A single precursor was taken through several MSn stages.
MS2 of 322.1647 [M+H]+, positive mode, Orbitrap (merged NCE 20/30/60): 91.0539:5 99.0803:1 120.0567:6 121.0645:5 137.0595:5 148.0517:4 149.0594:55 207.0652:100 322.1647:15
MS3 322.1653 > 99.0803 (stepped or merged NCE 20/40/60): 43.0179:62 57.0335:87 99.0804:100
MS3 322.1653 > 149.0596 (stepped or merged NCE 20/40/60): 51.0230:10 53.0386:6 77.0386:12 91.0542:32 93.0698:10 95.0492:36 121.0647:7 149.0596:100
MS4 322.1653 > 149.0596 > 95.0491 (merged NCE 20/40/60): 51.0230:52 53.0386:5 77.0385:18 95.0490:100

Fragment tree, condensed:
C17H24NO5+ -(C11H13NO4)-> C6H11O+
C17H24NO5+ -(C8H15NO3)-> C9H9O2+ -(C3H2O)-> C6H7O+
Based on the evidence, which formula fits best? C17H23NO5. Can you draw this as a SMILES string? Cc1cc(C(=O)NC(C)C2CCCO2)cc(C)c1OCC(=O)O.
